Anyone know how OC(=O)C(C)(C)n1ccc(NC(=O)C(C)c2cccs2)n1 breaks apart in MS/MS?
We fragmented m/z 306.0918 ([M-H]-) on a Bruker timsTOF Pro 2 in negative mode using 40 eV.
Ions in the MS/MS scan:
minor (0-5%):
66.0345, 108.0571 [C5H6N3-], 186.0654 [C10H8N3O-]
intermediate (5-30%):
96.0041 [C5H4S-], 107.0624 [C6H7N2-], 111.0261 [C6H7S-], 124.0878 [C6H10N3-], 154.0331 [C7H8NOS-], 179.0285, 220.0546 [C10H10N3OS-]
dominant (30-100%):
82.0412 [C3H4N3-], 108.0208 [C4H2N3O-]
